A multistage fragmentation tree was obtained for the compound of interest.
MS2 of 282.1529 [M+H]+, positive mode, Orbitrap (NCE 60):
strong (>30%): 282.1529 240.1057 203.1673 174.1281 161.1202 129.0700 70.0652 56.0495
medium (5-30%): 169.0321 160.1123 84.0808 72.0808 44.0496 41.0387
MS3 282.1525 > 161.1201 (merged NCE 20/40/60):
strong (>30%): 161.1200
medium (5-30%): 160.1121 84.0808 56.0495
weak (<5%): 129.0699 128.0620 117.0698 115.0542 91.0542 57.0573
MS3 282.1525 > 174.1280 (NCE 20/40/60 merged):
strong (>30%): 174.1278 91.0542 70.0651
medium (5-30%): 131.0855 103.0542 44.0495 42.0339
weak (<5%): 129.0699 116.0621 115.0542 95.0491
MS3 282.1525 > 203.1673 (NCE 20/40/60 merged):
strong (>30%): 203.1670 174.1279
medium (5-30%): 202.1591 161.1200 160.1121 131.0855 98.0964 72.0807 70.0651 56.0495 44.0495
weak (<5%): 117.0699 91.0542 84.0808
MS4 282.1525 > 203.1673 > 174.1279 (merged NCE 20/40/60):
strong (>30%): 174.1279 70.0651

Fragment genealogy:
C15H24NO2S+ -(C4H9O2S)-> C11H15N+
C15H24NO2S+ -(C3H8O2S)-> C12H16N+
C15H24NO2S+ -(CH3O2S)-> C14H21N+ -(C2H5)-> C12H16N+
Formula: C15H23NO2S
Class: Phenylpiperidines
Smiles: CCCN1CCC(c2cccc(S(C)(=O)=O)c2)CC1
Name: Pridopidine
